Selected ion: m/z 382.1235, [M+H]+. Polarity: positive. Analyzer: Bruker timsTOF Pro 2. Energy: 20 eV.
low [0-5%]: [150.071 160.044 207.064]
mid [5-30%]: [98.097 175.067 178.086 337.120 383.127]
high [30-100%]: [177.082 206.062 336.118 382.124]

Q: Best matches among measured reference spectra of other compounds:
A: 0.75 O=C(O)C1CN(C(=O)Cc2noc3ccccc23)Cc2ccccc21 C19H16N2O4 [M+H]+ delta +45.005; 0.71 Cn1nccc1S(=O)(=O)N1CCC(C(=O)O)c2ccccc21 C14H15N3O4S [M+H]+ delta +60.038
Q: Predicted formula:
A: C17H20FN3O4S
Q: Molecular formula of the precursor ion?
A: C17H21FN3O4S+
Q: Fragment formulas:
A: 336.118 C16H19FN3O2S+, 206.062 C11H9FNO2+, 177.082 C10H10FN2+, 175.067 C10H8FN2+, 98.097 C6H12N+
Q: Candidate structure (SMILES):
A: O=C(O)C(Cc1c[nH]c2cc(F)ccc12)NS(=O)(=O)N1CC2CCC1C2
Q: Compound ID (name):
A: 2-({2-azabicyclo[2.2.1]heptane-2-sulfonyl}amino)-3-(6-fluoro-1H-indol-3-yl)propanoic acid
